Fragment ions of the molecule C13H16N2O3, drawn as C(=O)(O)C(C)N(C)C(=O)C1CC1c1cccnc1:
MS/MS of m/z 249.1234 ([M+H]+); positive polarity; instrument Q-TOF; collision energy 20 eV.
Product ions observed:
30-100% at m/z 164.071.
5-30% at m/z 118.066 [C8H8N+] 146.061 [C9H8NO+] 249.124 [C13H17N2O3+].
0-5% at m/z 104.072 [C4H10NO2+] 177.103 [C10H13N2O+].
